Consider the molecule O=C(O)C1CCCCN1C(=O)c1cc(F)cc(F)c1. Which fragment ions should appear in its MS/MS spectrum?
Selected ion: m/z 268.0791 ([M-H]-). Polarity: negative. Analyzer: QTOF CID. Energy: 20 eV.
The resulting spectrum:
82.0665 9 C5H8N-
93.0146 4 C6H2F-
110.0616 13 C6H8NO-
113.0212 100 C6H3F2-
196.0946 11 C11H12F2N-
204.0829 25 C12H11FNO-
222.0723 6 C12H10F2NO-
224.0899 11 C12H12F2NO-
268.0793 60 C13H12F2NO3-
Collision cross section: 158.7
